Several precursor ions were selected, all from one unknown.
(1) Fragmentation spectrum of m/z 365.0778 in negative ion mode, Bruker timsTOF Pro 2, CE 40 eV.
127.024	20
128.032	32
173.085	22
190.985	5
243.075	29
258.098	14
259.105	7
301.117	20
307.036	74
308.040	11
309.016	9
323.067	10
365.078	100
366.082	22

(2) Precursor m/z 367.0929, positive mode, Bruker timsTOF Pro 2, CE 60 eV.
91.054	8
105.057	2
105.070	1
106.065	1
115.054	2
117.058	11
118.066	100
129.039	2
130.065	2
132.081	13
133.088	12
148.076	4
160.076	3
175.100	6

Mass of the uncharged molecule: 366.0851 from 365.0778 as [M-H]-, 366.0856 from 367.0929 as [M+H]+.
Formula: C17H16F2N2O3S
Product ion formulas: from the [M-H]- precursor, 323.067 C15H13F2N2O2S-; 309.016 C13H7F2N2O3S-; 307.036 C14H9F2N2O2S-; 173.085 C11H11NO-; 128.032 C6H4F2N-
2D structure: CC(=O)N1c2ccc(S(=O)(=O)Nc3ccc(F)c(F)c3)cc2CC1C
